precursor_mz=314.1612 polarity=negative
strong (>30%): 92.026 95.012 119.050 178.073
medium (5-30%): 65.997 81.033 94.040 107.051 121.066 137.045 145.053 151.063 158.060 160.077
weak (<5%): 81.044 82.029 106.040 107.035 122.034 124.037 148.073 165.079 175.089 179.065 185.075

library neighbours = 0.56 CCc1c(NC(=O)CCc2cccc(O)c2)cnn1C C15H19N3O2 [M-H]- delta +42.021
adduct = [M-H]-
neutral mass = 315.1695
formula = C16H21N5O2
fragments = 137.045 C5H5N4O-, 124.037 C4H4N4O-, 122.034 C5H4N3O-, 119.050 C8H7O-, 107.035 C4H3N4-, 81.044 C4H5N2-, 81.033 C5H5O-
groups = amide, methoxy, tertiary amine, benzene ring, piperazine
smiles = COc1cccc(C(C)N2CCN(C(=O)c3c[nH]nn3)CC2)c1
name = 1-[1-(3-methoxyphenyl)ethyl]-4-(1H-1,2,3-triazole-4-carbonyl)piperazine
instrument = Bruker timsTOF Pro 2
collision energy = 60 eV
ccs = 197.6
